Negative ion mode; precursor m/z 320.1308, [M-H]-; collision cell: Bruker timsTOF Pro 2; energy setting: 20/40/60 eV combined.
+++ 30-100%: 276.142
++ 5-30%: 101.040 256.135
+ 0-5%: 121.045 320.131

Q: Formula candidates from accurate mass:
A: C17H20FNO4 (+1.4 ppm), C15H22F3NOS (+2.0 ppm), C17H23NO3S (-5.6 ppm), C18H21F2NS (+5.6 ppm); 37 CHNOPSFCl formulas within 10 ppm
Q: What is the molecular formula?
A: C17H20FNO4
Q: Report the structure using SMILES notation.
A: CC1(C(=O)N2CCc3cc(F)c(C(=O)O)cc3C2)CCCOC1
